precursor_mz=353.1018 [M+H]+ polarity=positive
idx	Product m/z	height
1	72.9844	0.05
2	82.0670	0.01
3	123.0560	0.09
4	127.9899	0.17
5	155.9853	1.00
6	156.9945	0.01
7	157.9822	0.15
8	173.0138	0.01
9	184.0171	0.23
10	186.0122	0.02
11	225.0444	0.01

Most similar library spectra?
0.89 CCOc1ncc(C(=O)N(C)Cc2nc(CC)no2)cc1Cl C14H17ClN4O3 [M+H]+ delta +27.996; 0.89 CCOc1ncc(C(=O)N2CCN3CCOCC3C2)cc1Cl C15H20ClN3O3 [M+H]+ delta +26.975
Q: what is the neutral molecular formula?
C15H17ClN4O4
Functional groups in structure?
amide, pyridine, aryl chloride
Structure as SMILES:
CCOc1ncc(C(=O)NC2(c3ncon3)CCOCC2)cc1Cl
Instrument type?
Bruker timsTOF Pro 2
Collision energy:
40 eV
CCS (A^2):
181.6
